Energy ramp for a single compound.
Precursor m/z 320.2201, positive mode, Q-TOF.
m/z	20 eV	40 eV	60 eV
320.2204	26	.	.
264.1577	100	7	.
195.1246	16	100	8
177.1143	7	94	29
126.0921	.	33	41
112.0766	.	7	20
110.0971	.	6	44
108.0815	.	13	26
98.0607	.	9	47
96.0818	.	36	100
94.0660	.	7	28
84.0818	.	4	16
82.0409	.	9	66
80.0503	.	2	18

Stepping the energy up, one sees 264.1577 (C11H18N7O+) lose its lead to 96.0818 (C6H10N+).
Ion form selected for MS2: [M+H]+
Annotate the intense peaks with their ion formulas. 264.1577 C11H18N7O+, 195.1246 C9H15N4O+, 177.1143 C9H13N4+, 126.0921 C7H12NO+, 112.0766 C6H10NO+, 110.0971 C7H12N+, 108.0815 C7H10N+, 98.0607 C5H8NO+
Top-ranked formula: C15H25N7O
Proposed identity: 1-[(1-tert-butyl-1H-1,2,4-triazol-5-yl)methyl]-3-[(1H-1,2,3-triazol-1-yl)methyl]piperidin-3-ol
Give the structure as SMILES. n1(C(C)(C)C)ncnc1CN1CCCC(O)(Cn2ccnn2)C1
